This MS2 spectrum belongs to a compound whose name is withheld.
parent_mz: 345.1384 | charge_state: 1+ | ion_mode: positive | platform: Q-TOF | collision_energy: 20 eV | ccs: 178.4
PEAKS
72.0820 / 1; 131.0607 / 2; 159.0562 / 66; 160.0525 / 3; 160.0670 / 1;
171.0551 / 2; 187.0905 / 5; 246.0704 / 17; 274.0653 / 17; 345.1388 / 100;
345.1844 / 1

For [M+H]+ the neutral molecule weighs 345.1384 - 1.0073 = 344.1311.
10 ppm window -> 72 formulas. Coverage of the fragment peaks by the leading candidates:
C10H20N10S2 -0.8 ppm, 99%
C17H20N4O2S +1.2 ppm, 100%
C12H21ClN8S +3.7 ppm, 100%
C14H18F2N4O4 +4.4 ppm, 99%
C10H17FN10OS +5.7 ppm, 100%
Equal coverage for C17H20N4O2S and C12H21ClN8S in the MS/MS; the formula we report is C17H20N4O2S (+1.2 ppm, RDBE 10).
Assigned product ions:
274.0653 C13H12N3O2S+, loss of pyrrolidine (C4H9N)
246.0704 C12H12N3OS+, loss of C5H9NO
187.0905 C8H15N2OS+, loss of C9H6N2O
159.0562 C9H7N2O+, loss of C8H14N2OS
Suggested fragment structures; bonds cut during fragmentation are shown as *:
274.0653 *C(=O)C1CSCN1C(=O)Cc1cn2ccccc2n1
246.0704 *C1CSCN1C(=O)Cc1cn2ccccc2n1
187.0905 *N1CSCC1C(=O)N1CCCC1
159.0562 *C(=O)Cc1cn2ccccc2n1
Hence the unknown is O=C(C1CSCN1C(=O)Cc1cn2ccccc2n1)N1CCCC1, corresponding to C17H20N4O2S.
